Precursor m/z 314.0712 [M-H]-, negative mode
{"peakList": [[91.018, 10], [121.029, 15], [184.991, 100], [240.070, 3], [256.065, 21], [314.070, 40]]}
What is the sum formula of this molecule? C13H17NO6S
Substructure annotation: carboxylic acid, sulfonamide, benzene ring
Resolved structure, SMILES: CCC(C)N(CC(=O)O)S(=O)(=O)c1cccc2c1OCO2
Instrument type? Bruker timsTOF Pro 2
CE: 20 eV
CCS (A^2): 162.9
